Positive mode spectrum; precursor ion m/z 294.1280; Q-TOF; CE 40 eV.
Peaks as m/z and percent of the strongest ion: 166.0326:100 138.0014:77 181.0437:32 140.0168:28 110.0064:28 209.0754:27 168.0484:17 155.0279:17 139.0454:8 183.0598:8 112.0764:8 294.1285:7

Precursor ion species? [M+H]+. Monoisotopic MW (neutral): 293.1198. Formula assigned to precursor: C14H20N3O2S+. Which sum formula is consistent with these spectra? C14H19N3O2S. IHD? 7. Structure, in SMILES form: CCSc1ccc(C(=O)N2CCNC(=O)C2(C)C)cn1.
